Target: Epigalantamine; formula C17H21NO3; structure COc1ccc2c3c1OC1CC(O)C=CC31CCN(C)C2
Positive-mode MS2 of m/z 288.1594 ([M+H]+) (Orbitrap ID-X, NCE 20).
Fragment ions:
tall [over 30%] | 213.091 [C14H13O2+]	270.149 [C17H20NO2+]	288.159 [C17H22NO3+]
medium [5 to 30%] | 58.065 [C3H8N+]	209.096 [C15H13O+]	231.101 [C14H15O3+]
short [up to 5%] | 239.106 [C16H15O2+]
